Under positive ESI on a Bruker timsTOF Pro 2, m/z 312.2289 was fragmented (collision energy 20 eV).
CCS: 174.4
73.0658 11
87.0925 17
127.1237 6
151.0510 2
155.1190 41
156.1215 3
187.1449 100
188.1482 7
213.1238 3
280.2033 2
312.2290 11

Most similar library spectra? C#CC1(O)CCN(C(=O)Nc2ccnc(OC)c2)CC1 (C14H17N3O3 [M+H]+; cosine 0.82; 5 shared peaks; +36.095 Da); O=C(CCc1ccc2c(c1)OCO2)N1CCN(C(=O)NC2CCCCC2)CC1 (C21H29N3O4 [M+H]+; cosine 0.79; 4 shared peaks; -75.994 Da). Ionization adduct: [M+H]+. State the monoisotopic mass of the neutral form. 311.2209. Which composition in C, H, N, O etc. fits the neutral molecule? C16H29N3O3. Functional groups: amide; methoxy; urea; piperazine. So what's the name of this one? N-cyclohexyl-4-(2-methoxy-2-methylpropanoyl)piperazine-1-carboxamide. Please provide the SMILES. N1(C(=O)NC2CCCCC2)CCN(C(=O)C(C)(C)OC)CC1.
